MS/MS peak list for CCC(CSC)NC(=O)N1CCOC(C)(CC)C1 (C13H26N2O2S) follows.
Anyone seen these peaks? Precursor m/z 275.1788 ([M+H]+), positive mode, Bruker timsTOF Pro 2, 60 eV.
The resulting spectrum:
tall [>30%]: 70.030 88.040 84.082
medium [5-30%]: 70.066 81.058 96.044 82.066 130.123 94.066 87.080 112.113 72.081
